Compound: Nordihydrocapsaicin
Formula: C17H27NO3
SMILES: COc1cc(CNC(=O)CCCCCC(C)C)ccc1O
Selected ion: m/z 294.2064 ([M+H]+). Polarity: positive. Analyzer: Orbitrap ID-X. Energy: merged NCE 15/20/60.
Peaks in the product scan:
81.069 0.03; 94.041 0.07; 122.036 0.19; 123.116 0.02; 137.059 1.00; 170.154 0.07
